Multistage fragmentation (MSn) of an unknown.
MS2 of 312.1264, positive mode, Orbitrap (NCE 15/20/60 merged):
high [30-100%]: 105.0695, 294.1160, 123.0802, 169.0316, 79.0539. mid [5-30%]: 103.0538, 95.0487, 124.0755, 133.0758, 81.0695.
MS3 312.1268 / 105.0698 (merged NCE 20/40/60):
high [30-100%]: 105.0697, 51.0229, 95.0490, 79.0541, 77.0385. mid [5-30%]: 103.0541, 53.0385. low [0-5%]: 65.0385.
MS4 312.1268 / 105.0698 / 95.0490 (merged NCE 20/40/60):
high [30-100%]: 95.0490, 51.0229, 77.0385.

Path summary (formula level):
C15H22NO4S+, minus C7H13NO4S gives C8H9+
- Adduct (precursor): [M+H]+
- Elemental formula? C15H21NO4S
- Best-matching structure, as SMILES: Cc1ccc(C)c(S(=O)(=O)N2CCCC2CCC(=O)O)c1
